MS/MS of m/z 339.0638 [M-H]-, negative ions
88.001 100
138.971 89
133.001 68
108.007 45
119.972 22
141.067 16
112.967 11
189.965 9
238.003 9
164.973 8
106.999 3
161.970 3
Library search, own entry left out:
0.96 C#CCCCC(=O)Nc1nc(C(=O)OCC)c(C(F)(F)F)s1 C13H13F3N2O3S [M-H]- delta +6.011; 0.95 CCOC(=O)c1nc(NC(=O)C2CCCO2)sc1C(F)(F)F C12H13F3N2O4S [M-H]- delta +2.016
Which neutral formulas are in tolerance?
C12H21ClF4S2 (+0.4 ppm), C18H8N6O2 (+0.6 ppm), C12H15F3N2O4S (+1.8 ppm), C16H13N4O3P (-4.3 ppm); 112 CHNOPSFCl formulas within 10 ppm
Which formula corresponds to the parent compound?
C12H15F3N2O4S
Determine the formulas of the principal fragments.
238.003 C7H5F3N2O2S-, 189.965 C5F2N2O2S-, 164.973 C4F3N2S-
Notes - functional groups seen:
ester; amide; thiazole; trifluoromethyl
Which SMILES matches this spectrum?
CCOC(=O)c1nc(NC(=O)COC(C)C)sc1C(F)(F)F
Instrument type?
Bruker timsTOF Pro 2
CE:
60 eV
Collision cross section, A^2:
175.2
